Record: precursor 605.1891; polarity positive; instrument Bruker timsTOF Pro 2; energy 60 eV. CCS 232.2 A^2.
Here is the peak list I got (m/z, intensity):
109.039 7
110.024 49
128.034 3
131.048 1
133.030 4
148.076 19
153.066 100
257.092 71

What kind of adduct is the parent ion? [2M+H]+
Identify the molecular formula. C15H14N2O5
Hydrogen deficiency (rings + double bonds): 10
Functional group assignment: carboxylic acid; amide; benzene ring
Which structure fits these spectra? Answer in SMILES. Cc1ocnc1C(=O)N1CCOc2ccccc2C1C(=O)O
